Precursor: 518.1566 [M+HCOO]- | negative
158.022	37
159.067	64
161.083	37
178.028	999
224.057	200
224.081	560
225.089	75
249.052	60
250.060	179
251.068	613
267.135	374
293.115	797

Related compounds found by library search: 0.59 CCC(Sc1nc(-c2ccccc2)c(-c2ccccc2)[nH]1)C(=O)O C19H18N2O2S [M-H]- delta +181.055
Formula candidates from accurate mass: C22H19F4N7O (-0.7 ppm), C23H27ClF3NO4 (+0.7 ppm), C15H28FN5O9S (-1.6 ppm), C21H23F4N3O5 (+2.1 ppm), C23H30ClF2NO3S (-4.0 ppm); 138 CHNOPSFCl formulas within 5 ppm
State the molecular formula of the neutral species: C22H19F4N7O
Class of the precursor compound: Organoheterocyclic compounds > Azoles > Pyrazoles
What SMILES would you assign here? CC(C)n1nc(-c2ccc(NC(=O)Nc3cc(C(F)(F)F)ccc3F)cc2)c2c(N)ncnc21
Assigned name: AD80
Which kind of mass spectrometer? Orbitrap ID-X
Energy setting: NCE 60%
